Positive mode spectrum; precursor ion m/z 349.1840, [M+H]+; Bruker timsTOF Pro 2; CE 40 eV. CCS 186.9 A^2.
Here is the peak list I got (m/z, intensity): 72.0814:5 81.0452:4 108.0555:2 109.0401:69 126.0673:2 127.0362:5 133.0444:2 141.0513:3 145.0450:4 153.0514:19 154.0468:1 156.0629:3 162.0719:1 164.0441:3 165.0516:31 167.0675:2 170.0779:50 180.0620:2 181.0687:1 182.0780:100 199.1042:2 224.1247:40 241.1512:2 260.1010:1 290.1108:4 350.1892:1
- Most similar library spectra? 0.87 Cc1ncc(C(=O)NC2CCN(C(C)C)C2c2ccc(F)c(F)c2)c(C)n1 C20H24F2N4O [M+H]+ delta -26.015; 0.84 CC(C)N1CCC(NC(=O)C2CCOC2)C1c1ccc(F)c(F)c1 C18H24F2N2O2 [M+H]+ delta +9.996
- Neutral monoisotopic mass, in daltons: 348.1762
- Neutral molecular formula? C18H22F2N4O
- Top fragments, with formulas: 182.0780 C10H10F2N+; 170.0779 C9H10F2N+; 109.0401 C5H5N2O+
- Report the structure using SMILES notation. Cc1nc(C(=O)NC2CCN(C(C)C)C2c2ccc(F)c(F)c2)c[nH]1
